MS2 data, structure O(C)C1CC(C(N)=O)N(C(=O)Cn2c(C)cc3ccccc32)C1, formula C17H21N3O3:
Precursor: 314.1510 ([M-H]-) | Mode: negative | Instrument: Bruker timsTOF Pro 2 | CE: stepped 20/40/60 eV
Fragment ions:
111.056 21 C5H7N2O-
130.066 27 C9H8N-
142.066 41 C10H8N-
143.082 27 C6H11N2O2-
170.061 100 C11H8NO-
187.088 10 C11H11N2O-
239.119 9 C15H15N2O-
282.125 63 C16H16N3O2-
296.141 6 C17H18N3O2-
314.151 23 C17H20N3O3-
Ion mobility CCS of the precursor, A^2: 177.7
